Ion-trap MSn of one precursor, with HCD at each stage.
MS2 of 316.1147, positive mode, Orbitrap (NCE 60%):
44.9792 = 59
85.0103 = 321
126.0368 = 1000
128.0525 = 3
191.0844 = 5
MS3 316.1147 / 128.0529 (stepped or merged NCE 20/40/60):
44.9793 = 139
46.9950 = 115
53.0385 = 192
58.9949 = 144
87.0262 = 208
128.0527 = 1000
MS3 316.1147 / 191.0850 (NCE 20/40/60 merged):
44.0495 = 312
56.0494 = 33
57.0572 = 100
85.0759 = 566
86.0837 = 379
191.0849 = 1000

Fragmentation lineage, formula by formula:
C13H22N3O2S2+, minus C7H12N2O2S gives C6H10NS+
C13H22N3O2S2+, minus C6H7NS gives C7H15N2O2S+
adduct	[M+H]+
formula	C13H21N3O2S2
smiles	Cc1nc(C)c(CN2CCN(S(=O)(=O)C3CC3)CC2)s1
